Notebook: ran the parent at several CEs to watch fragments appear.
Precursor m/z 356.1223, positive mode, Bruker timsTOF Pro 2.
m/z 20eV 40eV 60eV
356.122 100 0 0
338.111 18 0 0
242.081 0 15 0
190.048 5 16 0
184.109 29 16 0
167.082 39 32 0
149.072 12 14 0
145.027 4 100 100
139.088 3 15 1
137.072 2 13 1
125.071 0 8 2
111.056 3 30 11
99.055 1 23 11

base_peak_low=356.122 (C16H17F3N3O3+); base_peak_high=145.027 (C7H4F3+)
Which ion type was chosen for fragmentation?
[M+H]+
Interpreted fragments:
338.111 C16H15F3N3O2+; 190.048 C8H7F3NO+; 145.027 C7H4F3+; 99.055 C4H7N2O+
Formula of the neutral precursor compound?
C16H16F3N3O3
Proposed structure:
Cn1cc(OC2COCC2NC(=O)Cc2cc(F)c(F)cc2F)cn1
